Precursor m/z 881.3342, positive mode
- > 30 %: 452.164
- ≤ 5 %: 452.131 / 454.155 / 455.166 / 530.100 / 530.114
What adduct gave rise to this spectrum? [2M+Na]+. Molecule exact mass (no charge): 429.1722. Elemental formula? C22H27N3O4S. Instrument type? Bruker timsTOF Pro 2. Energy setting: 20 eV. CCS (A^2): 284.7.
